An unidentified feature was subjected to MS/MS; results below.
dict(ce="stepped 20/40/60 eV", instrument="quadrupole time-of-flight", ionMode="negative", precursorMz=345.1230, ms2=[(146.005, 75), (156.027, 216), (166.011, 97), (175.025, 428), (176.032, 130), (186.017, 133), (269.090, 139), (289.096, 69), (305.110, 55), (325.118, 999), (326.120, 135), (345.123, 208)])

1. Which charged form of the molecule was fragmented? [M-H]-
2. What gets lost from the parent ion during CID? FH (hydrogen fluoride) to 325.118
3. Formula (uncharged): C16H18F4N2O2
4. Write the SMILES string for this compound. CCC(=O)N1CCCCC1C(=O)Nc1cc(C(F)(F)F)ccc1F
